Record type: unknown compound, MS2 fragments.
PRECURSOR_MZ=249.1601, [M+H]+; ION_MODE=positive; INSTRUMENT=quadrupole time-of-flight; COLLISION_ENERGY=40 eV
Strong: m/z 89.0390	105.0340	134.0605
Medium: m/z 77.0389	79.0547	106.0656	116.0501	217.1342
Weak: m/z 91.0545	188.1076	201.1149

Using [M+H]+, the arithmetic 249.1601 - 1.0073 gives 248.1528 Da for M.
The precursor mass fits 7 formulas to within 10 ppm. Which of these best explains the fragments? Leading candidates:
C7H20N8S -1.4 ppm, 4%
C14H20N2O2 +1.4 ppm, 100%
C9H21ClN6 +4.8 ppm, 0%
C12H25O3P -5.3 ppm, 0%
C7H17FN8O +7.6 ppm, 48%
Final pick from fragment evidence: C14H20N2O2, at +1.4 ppm, RDBE 6.
Major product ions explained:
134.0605 C8H8NO+, loss of C6H13NO
116.0501 C8H6N+, loss of C6H15NO2
106.0656 C7H8N+, loss of C7H13NO2
105.0340 C7H5O+, loss of C7H16N2O; benzoyl
89.0390 C7H5+, loss of C7H16N2O2
Suggested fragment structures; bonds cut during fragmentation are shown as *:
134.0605 *C(=O)c1ccc(CN)cc1
106.0656 *c1ccc(CN)cc1
105.0340 *C(=O)c1ccc(*)cc1
89.0390 *Cc1ccc(*)cc1
Best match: 1-{4-[2-(methoxymethyl)pyrrolidine-1-carbonyl]phenyl}methanamine (C14H20N2O2), SMILES COCC1CCCN1C(=O)c1ccc(CN)cc1
